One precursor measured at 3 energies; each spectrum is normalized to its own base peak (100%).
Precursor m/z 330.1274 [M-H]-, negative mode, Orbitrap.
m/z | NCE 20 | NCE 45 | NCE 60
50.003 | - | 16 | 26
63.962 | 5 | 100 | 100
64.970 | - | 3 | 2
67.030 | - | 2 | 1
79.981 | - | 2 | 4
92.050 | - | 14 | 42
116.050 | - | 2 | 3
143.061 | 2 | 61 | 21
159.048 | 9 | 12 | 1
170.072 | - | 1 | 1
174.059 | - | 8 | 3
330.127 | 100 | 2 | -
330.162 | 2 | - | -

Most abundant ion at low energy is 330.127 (C17H20N3O2S-); at high energy it is 63.962 (O2S-).
FRAGMENTS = 159.048 C7H11O2S-; 143.061 C9H7N2-; 63.962 O2S-; 50.003 C3N-
FORMULA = C17H21N3O2S
SMILES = O=S(=O)(CC1CC2(CC2)C1)NCc1ccccc1-n1ccnc1
